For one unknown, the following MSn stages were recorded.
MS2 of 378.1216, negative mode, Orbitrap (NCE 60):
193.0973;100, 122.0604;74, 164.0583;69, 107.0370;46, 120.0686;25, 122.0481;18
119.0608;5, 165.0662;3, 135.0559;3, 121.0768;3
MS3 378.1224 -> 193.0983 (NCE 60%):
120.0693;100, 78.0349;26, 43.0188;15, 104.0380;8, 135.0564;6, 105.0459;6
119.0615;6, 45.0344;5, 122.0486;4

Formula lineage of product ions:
C18H21ClN3O4- -(C8H8ClNO2)-> C10H13N2O2-
- Ion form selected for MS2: [M+Cl]-
- Assigned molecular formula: C18H21N3O4
- Tentative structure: CCOC(=O)c1cc(NC(=O)Nc2cccc(OC)c2)c(C)nc1C
